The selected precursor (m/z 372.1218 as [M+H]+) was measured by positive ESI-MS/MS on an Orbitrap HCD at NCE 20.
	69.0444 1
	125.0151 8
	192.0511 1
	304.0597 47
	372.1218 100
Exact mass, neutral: 371.1149
Empirical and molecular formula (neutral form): C18H18ClN5O2
Which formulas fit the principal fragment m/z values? 304.0597 C13H11ClN5O2+, 125.0151 C7H6Cl+
Which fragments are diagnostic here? 125.0151 = chlorobenzyl
Suggested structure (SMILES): O=c1[nH]c2nc(NCc3ccccc3Cl)ncc2c(=O)n1C1CCCC1
So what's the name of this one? 7-[(2-chlorobenzyl)amino]-3-cyclopentylpyrimido[4,5-d]pyrimidine-2,4(1H,3H)-dione
